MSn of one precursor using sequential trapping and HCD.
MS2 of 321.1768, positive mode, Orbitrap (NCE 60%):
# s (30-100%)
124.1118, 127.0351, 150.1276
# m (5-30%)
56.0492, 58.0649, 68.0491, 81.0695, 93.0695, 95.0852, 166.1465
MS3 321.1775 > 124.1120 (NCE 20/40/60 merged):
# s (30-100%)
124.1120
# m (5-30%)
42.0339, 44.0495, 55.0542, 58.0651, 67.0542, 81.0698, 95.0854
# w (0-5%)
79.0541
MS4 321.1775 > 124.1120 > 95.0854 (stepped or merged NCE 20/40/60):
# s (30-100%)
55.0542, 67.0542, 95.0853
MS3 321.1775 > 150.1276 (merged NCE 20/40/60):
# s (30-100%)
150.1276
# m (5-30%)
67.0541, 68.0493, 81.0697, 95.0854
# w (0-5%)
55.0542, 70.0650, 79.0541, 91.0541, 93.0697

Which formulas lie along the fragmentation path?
C18H23F2N2O+ -(C10H9F2NO)-> C8H14N+ -(CH3N)-> C7H11+
C18H23F2N2O+ -(C8H7F2NO)-> C10H16N+
adduct	[M+H]+
formula	C18H22F2N2O
smiles	O=C(Cc1ccc(F)cc1F)N1CC(N2CC3CCCC3C2)C1
